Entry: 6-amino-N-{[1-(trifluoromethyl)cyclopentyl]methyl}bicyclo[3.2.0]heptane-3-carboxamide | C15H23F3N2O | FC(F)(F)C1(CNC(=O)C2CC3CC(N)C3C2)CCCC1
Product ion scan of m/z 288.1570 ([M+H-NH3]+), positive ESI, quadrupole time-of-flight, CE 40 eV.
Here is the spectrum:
131.0673;999,111.0611;684,109.0457;235,91.0547;206,95.0862;175,93.0707;158,151.0736;134,288.1574;79,121.0656;76,77.0395;56,95.0296;31,79.0548;28
Collision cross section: 159.8
